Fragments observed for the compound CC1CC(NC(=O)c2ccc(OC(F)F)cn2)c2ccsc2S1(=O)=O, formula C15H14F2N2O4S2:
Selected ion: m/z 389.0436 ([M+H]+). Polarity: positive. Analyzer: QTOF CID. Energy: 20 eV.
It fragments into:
- High (30-100%): 189.047 [C7H7F2N2O2+], 137.042 [C8H9S+]
- Mid (5-30%): 136.034 [C8H8S+], 201.004, 172.021, 389.044 [C15H15F2N2O4S2+], 156.978 [C6H5OS2+]
- Low (0-5%): 241.079 [C11H11F2N2O2+]
CCS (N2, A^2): 184.4
